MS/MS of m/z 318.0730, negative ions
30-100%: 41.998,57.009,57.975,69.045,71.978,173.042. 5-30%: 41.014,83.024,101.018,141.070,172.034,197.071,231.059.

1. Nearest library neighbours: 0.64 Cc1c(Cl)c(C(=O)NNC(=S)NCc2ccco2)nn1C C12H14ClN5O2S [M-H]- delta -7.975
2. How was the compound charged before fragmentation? [M-H]-
3. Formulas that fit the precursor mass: C14H19ClFNO2S (-2.0 ppm), C10H17F3NO5P (+2.0 ppm), C7H16ClF2N7OS (+2.9 ppm), C15H17N3OS2 (-3.2 ppm); 30 CHNOPSFCl formulas within 5 ppm
4. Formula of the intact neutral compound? C15H17N3OS2
5. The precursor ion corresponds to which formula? C15H16N3OS2-
6. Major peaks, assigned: 173.042 C11H9S-, 71.978 CN2S-, 57.009 CHN2O-
7. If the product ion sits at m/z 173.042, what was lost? C4H7N3OS
8. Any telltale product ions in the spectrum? 41.998 = cyanate
9. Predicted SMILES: CCNC(=S)NNC(=O)c1csc(C)c1-c1ccccc1
10. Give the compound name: N-ethyl-2-[(5-methyl-4-phenyl-3-thienyl)carbonyl]hydrazinecarbothioamide
11. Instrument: Orbitrap ID-X
12. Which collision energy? NCE 60%
